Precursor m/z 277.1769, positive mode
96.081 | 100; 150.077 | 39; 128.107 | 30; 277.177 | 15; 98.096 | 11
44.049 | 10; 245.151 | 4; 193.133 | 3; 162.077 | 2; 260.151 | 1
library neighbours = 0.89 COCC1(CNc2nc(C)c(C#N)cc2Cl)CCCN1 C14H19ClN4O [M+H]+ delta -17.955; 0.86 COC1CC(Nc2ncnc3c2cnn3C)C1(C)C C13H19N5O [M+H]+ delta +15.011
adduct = [M+H]+
neutral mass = 276.1699
formula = C13H20N6O
smiles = COCC1(CNc2cc(C)nc3ncnn23)CCCN1
instrument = Orbitrap ID-X
collision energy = NCE 30
